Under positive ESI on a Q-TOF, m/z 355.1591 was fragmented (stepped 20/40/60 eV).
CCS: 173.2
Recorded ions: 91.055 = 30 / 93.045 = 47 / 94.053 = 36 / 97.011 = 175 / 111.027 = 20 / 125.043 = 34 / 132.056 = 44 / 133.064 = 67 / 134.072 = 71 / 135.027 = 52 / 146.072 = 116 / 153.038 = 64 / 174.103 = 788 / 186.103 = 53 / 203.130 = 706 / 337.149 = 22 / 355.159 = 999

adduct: [M+H]+
precursor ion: C19H23N4OS+
fragments: 203.130 C11H15N4+, 174.103 C10H12N3+, 146.072 C8H8N3+, 134.072 C7H8N3+, 97.011 C5H5S+
formula: C19H22N4OS
rdbe: 11
smiles: O=C(CCCc1cccs1)N1CCCC(c2nnc3ccccn23)C1
